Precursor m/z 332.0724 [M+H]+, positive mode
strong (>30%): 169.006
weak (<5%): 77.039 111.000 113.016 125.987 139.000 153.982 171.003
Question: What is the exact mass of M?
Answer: 331.0645
Question: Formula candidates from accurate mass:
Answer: C10H19FNO6PS (-1.1 ppm), C14H18ClNO4S (+1.9 ppm), C20H13NO2S (-4.8 ppm), C11H17F3NO3PS (+9.8 ppm), C7H10ClF4N9 (-9.8 ppm); 80 CHNOPSFCl formulas within 10 ppm
Question: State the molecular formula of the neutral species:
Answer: C14H18ClNO4S
Question: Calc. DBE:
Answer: 6
Question: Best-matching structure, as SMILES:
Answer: COc1cc(Cl)ccc1C(=O)NCC1(CS(C)(=O)=O)CC1
Question: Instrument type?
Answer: Bruker timsTOF Pro 2
Question: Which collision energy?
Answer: 40 eV
Question: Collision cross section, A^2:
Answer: 173.4
